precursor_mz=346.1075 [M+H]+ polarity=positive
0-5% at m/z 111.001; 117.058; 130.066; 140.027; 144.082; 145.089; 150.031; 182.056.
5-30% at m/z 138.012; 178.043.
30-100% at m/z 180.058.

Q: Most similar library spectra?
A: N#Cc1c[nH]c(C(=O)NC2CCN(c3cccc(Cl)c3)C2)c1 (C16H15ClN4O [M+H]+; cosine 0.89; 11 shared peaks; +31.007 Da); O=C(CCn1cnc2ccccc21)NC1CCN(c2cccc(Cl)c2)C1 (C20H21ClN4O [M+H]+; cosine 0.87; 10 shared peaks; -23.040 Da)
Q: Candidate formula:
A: C16H16ClN5O2
Q: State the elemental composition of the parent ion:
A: C16H17ClN5O2+
Q: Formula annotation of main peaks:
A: 180.058 C10H11ClN+, 178.043 C10H9ClN+, 138.012 C7H5ClN+
Q: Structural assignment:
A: NC(=O)c1nccnc1C(=O)NC1CCN(c2ccc(Cl)cc2)C1
Q: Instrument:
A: Bruker timsTOF Pro 2
Q: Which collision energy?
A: 40 eV
Q: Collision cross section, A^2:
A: 177.8
